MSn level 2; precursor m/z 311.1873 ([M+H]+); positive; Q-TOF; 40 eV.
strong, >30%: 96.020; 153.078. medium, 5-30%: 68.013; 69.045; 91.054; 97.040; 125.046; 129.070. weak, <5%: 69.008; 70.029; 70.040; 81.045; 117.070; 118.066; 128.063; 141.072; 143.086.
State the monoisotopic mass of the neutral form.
310.1794
m/z 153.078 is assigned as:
C6H9N4O+
Write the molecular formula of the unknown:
C18H22N4O
Compute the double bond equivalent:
10
Structural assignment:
CCn1nncc1C(=O)N1CC2(CCCC2)C1c1ccccc1
